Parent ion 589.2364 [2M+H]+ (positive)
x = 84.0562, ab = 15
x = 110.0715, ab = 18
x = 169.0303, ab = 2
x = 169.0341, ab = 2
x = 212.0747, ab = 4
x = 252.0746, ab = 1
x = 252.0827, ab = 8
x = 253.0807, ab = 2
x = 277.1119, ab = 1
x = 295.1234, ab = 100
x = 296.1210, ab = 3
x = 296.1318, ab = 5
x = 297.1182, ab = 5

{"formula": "C13H18N4O2S", "fragments": "110.0715 C5H8N3+, 84.0562 C3H6N3+", "groups": "sulfonamide, benzene ring", "smiles": "n1(C)cnnc1C(C)NS(=O)(=O)c1ccc(CC)cc1", "instrument": "Bruker timsTOF Pro 2", "collision_energy": "40 eV", "ccs": "238.9"}
